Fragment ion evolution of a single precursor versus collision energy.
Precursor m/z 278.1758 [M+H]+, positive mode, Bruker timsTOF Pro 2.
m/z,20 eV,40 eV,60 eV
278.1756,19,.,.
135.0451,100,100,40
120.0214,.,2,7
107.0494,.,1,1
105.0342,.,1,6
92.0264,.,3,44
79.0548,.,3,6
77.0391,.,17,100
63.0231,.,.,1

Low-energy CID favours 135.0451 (C8H7O2+), whereas high-energy CID favours 77.0391 (C6H5+).
Which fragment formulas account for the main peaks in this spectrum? 135.0451 C8H7O2+, 92.0264 C6H4O+, 77.0391 C6H5+. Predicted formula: C16H23NO3. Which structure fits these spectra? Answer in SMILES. c1(C(=O)N2CCC(COCC)CC2)ccccc1OC.
